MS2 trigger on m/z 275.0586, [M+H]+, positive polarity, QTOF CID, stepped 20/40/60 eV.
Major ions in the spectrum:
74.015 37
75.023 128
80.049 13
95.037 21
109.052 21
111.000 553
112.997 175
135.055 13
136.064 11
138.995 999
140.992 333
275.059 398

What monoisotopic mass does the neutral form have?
274.0509
Which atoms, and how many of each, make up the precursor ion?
C14H12ClN2O2+
Q: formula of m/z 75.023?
C6H3+
Going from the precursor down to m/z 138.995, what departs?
C7H8N2O
Neutral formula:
C14H11ClN2O2
Degrees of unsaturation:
10
Candidate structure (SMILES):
O=C(c1ccccc1Cl)N1CCOc2ncccc21
